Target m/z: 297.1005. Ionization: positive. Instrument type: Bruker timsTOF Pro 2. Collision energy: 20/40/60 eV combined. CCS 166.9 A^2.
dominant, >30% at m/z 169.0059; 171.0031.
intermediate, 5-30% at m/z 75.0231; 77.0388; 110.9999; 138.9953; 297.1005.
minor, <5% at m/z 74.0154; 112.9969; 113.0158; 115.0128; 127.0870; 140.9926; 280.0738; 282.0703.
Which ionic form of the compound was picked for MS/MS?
[M+H]+
Molecular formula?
C14H17ClN2O3
Structure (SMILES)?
Clc1cc(CN2CCC(C(N)=O)CC2)cc2c1OCO2
Substance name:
1-[(7-chloro-1,3-dioxaindan-5-yl)methyl]piperidine-4-carboxamide
